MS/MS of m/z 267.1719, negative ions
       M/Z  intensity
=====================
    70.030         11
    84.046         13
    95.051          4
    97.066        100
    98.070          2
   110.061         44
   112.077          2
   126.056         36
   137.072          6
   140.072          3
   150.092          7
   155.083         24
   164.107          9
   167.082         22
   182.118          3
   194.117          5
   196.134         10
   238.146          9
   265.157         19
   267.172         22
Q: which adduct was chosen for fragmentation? [M-H]-
Mass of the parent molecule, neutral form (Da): 268.1787
State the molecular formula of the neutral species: C14H24N2O3
Assign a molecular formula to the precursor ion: C14H23N2O3-
For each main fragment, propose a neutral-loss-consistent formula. 167.082 C8H11N2O2-; 155.083 C7H11N2O2-; 126.056 C6H8NO2-; 110.061 C6H8NO-; 97.066 C6H9O-
Resolved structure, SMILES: CC1(C(=O)NCC2(CO)CCCC2)CCC(=O)NC1
Which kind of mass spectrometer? Bruker timsTOF Pro 2
Energy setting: 40 eV
CCS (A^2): 166.3
